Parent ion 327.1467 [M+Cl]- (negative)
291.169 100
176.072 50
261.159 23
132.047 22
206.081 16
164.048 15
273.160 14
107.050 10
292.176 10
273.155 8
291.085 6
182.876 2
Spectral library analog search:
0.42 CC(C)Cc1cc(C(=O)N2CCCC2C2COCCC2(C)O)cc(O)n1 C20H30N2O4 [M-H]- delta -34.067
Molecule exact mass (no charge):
292.1787
What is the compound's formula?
C16H24N2O3
Can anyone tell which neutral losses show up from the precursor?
ClH (hydrogen chloride) to 291.169
Any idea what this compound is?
2-hydroxy-N-[1-hydroxy-3-(piperidin-1-yl)propan-2-yl]-3-methylbenzamide
Structural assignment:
Cc1cccc(C(=O)NC(CO)CN2CCCCC2)c1O
Instrument:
Bruker timsTOF Pro 2
Which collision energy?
40 eV
Collision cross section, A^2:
183.9
